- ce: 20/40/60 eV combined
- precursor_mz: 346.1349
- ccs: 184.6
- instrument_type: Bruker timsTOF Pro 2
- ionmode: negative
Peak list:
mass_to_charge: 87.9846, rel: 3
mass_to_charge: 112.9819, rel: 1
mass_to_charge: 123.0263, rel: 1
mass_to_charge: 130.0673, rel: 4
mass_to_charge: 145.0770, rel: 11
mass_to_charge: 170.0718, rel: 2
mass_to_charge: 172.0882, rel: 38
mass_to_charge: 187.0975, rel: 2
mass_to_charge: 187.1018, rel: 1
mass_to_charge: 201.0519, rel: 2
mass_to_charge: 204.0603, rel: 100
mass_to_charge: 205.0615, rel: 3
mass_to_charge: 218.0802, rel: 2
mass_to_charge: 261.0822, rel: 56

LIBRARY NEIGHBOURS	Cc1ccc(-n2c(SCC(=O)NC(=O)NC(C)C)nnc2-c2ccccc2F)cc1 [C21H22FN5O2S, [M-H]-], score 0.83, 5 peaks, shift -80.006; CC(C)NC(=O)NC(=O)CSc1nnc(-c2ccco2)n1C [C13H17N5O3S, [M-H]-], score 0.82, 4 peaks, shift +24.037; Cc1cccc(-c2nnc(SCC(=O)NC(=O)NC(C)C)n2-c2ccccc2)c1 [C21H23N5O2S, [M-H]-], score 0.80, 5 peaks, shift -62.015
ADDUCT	[M-H]-
FORMULA	C16H21N5O2S
SMILES	c1(C)cc(C)ccc1-n1cnnc1SCC(=O)NC(=O)NCCC
